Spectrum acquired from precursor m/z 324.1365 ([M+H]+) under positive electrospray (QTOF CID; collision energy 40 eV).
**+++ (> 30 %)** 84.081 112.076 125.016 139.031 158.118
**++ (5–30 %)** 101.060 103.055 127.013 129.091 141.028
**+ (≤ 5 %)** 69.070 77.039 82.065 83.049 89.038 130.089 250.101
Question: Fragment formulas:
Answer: 158.118 C8H16NO2+; 139.031 C8H8Cl+; 125.016 C7H6Cl+; 112.076 C6H10NO+; 84.081 C5H10N+
Question: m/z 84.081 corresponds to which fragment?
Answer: C5H10N+
Question: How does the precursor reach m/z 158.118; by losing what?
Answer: C9H7ClO
Question: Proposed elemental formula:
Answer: C17H22ClNO3
Question: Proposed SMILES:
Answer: c1cc(CCC(=O)N2CCCC(C(=O)OCC)C2)ccc1Cl
